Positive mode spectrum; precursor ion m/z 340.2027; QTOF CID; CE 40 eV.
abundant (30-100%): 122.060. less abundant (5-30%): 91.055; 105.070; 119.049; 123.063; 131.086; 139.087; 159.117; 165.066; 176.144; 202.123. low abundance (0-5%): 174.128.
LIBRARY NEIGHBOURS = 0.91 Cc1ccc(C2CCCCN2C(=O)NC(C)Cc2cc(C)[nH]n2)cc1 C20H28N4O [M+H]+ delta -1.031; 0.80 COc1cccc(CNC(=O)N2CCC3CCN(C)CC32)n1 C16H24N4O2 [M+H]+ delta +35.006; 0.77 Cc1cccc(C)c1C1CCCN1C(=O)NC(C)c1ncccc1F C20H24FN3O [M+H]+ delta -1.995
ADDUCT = [M+H]+
NEUTRAL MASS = 339.1947
FORMULA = C20H25N3O2
FRAGMENTS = 202.123 C13H16NO+, 176.144 C12H18N+, 165.066 C8H9N2O2+, 159.117 C12H15+, 139.087 C7H11N2O+, 131.086 C10H11+, 122.060 C7H8NO+, 105.070 C8H9+
DIAGNOSTIC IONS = 91.055 = benzyl/tropylium
SMILES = COc1cccc(CNC(=O)N2CCCCC2c2ccc(C)cc2)n1
